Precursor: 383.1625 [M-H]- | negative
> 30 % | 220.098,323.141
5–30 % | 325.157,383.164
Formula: C21H24N2O5
Groups: amide; methoxy; benzene ring; pyrrolidine
Smiles: COc1ccc(NC(=O)COc2ccc(C(=O)N3CCCC3)cc2OC)cc1
Instrument: Orbitrap ID-X
Collision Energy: 20% (normalized)
